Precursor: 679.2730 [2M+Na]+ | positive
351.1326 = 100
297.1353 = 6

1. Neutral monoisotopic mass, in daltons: 328.1423
2. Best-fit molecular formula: C18H20N2O4
3. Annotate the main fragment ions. 351.1326 C18H20N2NaO4+
4. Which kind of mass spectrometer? Bruker timsTOF Pro 2
5. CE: 40 eV
6. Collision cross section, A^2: 255.7
